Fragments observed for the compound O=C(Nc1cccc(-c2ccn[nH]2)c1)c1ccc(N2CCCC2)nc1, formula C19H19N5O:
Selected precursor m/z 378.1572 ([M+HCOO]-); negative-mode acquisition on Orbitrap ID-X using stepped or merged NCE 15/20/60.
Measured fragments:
minor (up to 5%): m/z 141.045 [C9H5N2-] / 41.998 [CNO-]
moderate (5 to 30%): m/z 44.998
major (over 30%): m/z 332.152 [C19H18N5O-] / 184.051 [C10H6N3O-]
